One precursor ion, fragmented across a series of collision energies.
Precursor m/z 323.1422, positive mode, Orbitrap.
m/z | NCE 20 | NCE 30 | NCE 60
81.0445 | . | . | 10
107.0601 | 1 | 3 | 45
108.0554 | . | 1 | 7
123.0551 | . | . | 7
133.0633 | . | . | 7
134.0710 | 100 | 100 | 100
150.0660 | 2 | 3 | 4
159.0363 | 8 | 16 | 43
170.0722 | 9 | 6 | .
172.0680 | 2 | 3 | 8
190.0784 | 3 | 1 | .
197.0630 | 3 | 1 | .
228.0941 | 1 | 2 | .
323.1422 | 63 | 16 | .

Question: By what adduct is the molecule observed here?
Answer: [M+H]+
Question: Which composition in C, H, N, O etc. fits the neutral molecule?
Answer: C14H16F2N6O
Question: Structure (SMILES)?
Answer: CN(C(=O)c1cn(C)nc1C(F)F)C1CN(c2cnccn2)C1
